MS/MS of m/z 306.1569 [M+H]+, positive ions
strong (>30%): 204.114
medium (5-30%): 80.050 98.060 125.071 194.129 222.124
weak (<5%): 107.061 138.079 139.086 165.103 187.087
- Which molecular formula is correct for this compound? C14H19N5O3
- Give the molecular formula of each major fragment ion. 222.124 C11H16N3O2+, 204.114 C11H14N3O+, 194.129 C10H16N3O+, 187.087 C11H11N2O+, 125.071 C6H9N2O+, 98.060 C5H8NO+, 80.050 C5H6N+
- Rings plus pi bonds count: 8
- Suggested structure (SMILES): o1nc(C)nc1C1CC(O)CN1Cc1nc(O)cc(CC)n1
- Which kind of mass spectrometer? Bruker timsTOF Pro 2
- CE: 40 eV
- CCS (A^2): 168.8
